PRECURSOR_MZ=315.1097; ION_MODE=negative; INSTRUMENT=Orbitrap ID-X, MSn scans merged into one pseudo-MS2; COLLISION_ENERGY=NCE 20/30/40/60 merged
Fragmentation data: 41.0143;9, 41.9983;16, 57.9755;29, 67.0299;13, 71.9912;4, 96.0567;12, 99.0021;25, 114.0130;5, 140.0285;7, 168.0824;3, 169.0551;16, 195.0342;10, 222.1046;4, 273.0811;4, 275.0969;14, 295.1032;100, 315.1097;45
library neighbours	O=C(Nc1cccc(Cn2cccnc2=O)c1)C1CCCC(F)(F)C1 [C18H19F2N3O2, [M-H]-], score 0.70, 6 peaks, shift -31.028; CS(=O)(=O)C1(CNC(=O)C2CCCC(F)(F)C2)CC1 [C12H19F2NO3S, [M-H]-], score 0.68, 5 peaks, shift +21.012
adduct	[M-H]-
neutral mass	316.1169
formula	C13H18F2N4OS
fragments	295.1032 C13H16FN4OS-; 275.0969 C13H15N4OS-; 195.0342 C7H7N4OS-; 169.0551 C6H9N4S-; 140.0285 C5H6N3S-; 99.0021 C3H3N2S-; 67.0299 C3H3N2-; 41.9983 CNO-
neutral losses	FH (hydrogen fluoride) to 295.1032
rdbe	6
name	4,4-Difluoro-N-[1-(5-methyl-1,3,4-thiadiazol-2-yl)azetidin-3-yl]cyclohexane-1-carboxamide
smiles	Cc1nnc(N2CC(NC(=O)C3CCC(F)(F)CC3)C2)s1
